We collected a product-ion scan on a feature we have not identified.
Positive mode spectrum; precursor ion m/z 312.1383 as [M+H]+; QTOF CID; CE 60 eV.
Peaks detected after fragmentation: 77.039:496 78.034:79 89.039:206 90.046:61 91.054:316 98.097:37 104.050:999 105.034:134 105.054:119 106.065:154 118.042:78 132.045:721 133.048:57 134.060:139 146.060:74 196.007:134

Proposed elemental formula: C14H21N3O3S. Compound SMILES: CC1CCCCN1C(=O)c1ccc(CNS(N)(=O)=O)cc1.
